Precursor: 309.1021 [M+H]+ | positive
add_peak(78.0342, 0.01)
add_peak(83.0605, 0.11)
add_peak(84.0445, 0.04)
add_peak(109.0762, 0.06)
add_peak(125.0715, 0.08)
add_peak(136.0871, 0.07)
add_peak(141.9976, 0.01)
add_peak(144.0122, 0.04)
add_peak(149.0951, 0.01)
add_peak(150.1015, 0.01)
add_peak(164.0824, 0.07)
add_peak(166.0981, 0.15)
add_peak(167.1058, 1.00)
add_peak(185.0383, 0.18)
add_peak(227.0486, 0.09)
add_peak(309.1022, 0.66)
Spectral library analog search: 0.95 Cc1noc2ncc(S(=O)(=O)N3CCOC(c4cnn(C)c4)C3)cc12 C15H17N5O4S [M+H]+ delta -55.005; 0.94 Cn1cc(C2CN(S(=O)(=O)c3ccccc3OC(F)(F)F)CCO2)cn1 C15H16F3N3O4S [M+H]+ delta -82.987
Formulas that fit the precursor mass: C13H13F5N2O (+0.1 ppm), C11H10F2N8O (+0.8 ppm), C13H16N4O3S (+1.7 ppm), C10H14F6N2O2 (-3.6 ppm), C11H18F5O2P (-5.3 ppm); 54 CHNOPSFCl formulas within 10 ppm
Formula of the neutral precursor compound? C13H16N4O3S
Name: 2-(1-methyl-1H-pyrazol-4-yl)-4-(pyridine-3-sulfonyl)morpholine
Which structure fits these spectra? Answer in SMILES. Cn1cc(C2CN(S(=O)(=O)c3cccnc3)CCO2)cn1
Which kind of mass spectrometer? Bruker timsTOF Pro 2
Energy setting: 20 eV
CCS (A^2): 169.8
